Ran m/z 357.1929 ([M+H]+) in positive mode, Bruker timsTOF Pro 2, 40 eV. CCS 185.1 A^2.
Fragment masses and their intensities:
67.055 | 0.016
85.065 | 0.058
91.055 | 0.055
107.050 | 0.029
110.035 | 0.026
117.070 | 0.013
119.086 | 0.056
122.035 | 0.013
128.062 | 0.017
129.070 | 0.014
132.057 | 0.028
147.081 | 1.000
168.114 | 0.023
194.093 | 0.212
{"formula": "C19H24N4O3", "smiles": "O=C(NCCc1ccc2c(c1)CCO2)Nc1cnn(CC2CCCO2)c1"}
